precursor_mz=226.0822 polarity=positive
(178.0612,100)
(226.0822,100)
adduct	[M+H]+
candidate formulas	C9H11N3O4 (-0.1 ppm), C7H13F2N3OS (+0.8 ppm), C9H17ClFNS (-2.2 ppm)
formula	C9H11N3O4
precursor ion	C9H12N3O4+
fragments	178.0612 C8H8N3O2+
smiles	N=c1ccn2c(n1)OC1C(O)C(CO)OC12
name	Ancitabine
instrument	Orbitrap ID-X
collision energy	20% (normalized)
